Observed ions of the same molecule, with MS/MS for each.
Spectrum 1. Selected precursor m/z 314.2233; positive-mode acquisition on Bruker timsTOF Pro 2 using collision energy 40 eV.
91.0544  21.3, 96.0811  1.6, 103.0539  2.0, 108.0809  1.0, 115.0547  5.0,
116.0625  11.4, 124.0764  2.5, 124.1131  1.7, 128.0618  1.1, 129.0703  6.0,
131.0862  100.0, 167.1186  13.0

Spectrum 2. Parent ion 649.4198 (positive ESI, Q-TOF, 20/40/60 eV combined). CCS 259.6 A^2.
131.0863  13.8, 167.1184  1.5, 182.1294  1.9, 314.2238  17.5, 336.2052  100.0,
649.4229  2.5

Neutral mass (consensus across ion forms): 313.2160 from 314.2233 as [M+H]+, 313.2153 from 649.4198 as [2M+Na]+
State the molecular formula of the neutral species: C19H27N3O
Give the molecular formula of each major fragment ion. from the [M+H]+ precursor, 167.1186 C9H15N2O+; 131.0862 C10H11+; 129.0703 C10H9+; 116.0625 C9H8+; 91.0544 C7H7+
Structure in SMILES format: CN1CCC2(CCN(C(=O)NCc3ccc(C4CC4)cc3)C2)C1
